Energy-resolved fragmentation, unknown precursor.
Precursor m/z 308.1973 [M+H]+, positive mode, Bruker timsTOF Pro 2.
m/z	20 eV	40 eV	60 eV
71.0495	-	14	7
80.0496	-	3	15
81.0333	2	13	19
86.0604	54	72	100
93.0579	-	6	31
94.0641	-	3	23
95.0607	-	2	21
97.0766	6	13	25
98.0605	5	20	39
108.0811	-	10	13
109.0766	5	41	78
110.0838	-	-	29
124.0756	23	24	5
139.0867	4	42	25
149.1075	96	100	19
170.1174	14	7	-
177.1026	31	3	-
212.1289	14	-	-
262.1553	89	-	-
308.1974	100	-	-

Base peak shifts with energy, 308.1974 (C16H26N3O3+) first, then 86.0604 (C4H8NO+) at the top of the ramp.
Which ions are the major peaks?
262.1553 C14H20N3O2+, 212.1289 C11H18NO3+, 177.1026 C10H13N2O+, 170.1174 C9H16NO2+, 149.1075 C9H13N2+, 139.0867 C7H11N2O+, 124.0756 C7H10NO+, 109.0766 C6H9N2+
MolecularFormula:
C16H25N3O3
Structure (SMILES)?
CCOC1CC(C(=O)N2CCOCC2c2c(C)n[nH]c2C)C1
